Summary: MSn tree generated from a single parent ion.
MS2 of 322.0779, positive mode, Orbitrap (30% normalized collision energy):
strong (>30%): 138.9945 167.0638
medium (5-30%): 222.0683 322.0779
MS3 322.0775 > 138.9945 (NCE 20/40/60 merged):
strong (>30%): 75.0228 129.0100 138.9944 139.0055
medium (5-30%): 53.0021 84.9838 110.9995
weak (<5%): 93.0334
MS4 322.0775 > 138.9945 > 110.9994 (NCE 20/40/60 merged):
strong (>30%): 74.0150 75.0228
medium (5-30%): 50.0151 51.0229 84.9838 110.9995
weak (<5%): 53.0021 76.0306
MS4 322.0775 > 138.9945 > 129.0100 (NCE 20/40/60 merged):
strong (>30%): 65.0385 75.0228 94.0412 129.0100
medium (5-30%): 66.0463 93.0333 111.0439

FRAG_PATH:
C15H17ClN3OS+ -(C8H13N3S)-> C7H4ClO+ -(CO)-> C6H4Cl+
Which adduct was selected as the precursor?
[M+H]+
What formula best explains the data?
C15H16ClN3OS
Top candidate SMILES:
n1nc(C)sc1C1CCCN(C(=O)c2ccc(Cl)cc2)C1
